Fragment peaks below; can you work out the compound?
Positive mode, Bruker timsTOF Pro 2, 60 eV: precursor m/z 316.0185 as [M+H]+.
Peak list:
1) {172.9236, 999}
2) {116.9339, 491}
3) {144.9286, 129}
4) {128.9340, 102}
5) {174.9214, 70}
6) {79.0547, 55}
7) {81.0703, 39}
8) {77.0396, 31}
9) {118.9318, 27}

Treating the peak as [M+H]+ leaves a neutral of 316.0185 - 1.0073 = 315.0112 Da.
The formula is C12H14BrNO4 (+1.9 ppm, RDBE 6).
Interpretation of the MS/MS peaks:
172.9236 C5H2BrO2+, loss of C7H13NO2
144.9286 C4H2BrO+, loss of C8H13NO3
128.9340 C4H2Br+, loss of C8H13NO4
116.9339 C3H2Br+, loss of C9H13NO4
79.0547 C6H7+, loss of C6H8BrNO4
Fragment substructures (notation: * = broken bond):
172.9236 *C(=O)c1occc1Br
144.9286 *c1occc1Br
Compound: CC1CCC(C(=O)O)CN1C(=O)c1occc1Br; Formula: C12H14BrNO4
